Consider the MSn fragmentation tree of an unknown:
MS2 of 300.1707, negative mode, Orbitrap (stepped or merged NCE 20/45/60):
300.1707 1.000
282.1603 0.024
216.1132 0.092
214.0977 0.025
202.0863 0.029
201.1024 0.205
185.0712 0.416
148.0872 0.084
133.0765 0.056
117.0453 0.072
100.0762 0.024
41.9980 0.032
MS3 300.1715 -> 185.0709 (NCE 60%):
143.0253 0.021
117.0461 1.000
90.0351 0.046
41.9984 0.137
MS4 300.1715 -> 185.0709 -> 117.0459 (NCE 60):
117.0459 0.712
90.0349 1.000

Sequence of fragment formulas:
C17H22N3O2- -(C6H13NO)-> C11H9N2O-
Q: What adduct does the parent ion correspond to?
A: [M-H]-
Q: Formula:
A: C17H23N3O2
Q: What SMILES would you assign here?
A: CCCCC(=O)NN=C(C)c1cccc(NC(=O)C2CC2)c1
